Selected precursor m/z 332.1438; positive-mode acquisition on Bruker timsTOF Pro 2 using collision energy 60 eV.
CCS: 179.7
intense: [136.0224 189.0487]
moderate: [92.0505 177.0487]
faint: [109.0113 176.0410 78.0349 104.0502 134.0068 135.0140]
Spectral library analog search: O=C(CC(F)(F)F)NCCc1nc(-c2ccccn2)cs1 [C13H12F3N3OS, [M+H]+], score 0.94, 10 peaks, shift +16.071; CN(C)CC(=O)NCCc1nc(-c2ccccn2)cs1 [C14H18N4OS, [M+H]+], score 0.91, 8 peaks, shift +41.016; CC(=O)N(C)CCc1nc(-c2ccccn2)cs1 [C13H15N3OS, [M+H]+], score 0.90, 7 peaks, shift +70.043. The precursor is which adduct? [M+H]+. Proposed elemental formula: C17H21N3O2S. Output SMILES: O=C(COC1CCCC1)NCCc1nc(-c2ccccn2)cs1.
